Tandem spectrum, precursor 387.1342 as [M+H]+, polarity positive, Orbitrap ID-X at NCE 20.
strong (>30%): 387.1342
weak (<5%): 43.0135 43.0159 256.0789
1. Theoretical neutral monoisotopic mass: 386.1267
2. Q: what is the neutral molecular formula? C23H18N2O4
